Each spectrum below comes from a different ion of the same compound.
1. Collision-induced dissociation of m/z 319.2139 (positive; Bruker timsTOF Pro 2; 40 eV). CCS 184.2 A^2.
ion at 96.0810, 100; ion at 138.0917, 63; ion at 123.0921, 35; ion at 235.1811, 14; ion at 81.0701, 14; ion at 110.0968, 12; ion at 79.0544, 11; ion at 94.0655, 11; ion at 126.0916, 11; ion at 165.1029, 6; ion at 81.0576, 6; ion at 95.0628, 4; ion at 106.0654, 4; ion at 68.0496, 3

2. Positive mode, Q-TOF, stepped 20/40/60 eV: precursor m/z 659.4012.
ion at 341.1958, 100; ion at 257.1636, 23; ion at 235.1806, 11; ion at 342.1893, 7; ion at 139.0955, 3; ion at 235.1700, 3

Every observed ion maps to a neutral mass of 318.2066 from 319.2139 as [M+H]+; 318.2060 from 659.4012 as [2M+Na]+.
State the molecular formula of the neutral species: C17H26N4O2
What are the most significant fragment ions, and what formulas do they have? from the [M+H]+ precursor, 235.1811 C14H23N2O+; 138.0917 C8H12NO+; 123.0921 C7H11N2+; 96.0810 C6H10N+; 81.0701 C6H9+
Deduced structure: Cc1nc(C2(NCc3ncc(C(C)(C)C)o3)CCCCC2)no1
